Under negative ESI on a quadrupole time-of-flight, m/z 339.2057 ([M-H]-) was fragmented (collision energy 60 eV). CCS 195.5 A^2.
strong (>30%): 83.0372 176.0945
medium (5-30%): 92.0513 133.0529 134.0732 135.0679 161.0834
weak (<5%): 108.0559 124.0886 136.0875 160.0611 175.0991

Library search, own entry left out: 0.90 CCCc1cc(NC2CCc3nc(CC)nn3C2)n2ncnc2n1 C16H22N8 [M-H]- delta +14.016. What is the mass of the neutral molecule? 340.2124. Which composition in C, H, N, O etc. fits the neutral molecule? C17H24N8. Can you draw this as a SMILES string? CCCc1cc(NC2CCc3nc(C(C)C)nn3C2)n2ncnc2n1.
